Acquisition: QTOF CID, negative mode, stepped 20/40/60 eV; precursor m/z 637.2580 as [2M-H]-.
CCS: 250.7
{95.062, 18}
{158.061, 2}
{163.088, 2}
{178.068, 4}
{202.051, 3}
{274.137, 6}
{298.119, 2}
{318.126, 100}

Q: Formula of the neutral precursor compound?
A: C16H18FN3O3
Q: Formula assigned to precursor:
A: C32H35F2N6O6-
Q: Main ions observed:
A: 318.126 C16H17FN3O3-, 178.068 C10H9FNO-, 95.062 C5H7N2-
Q: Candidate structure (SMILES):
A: Cc1cc(C)n(C(C)CC(=O)Nc2cc(C(=O)O)ccc2F)n1
